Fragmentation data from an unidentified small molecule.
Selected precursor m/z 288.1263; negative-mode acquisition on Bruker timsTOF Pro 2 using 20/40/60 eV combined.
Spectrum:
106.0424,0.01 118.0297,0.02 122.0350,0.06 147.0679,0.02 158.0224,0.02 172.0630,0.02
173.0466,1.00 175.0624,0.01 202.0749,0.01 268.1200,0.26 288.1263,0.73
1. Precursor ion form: [M-H]-
2. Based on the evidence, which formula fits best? C14H16FN5O
3. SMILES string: c12ccc(NC(=O)N3CC(F)(C4CC4)C3)cn1nc(C)n2
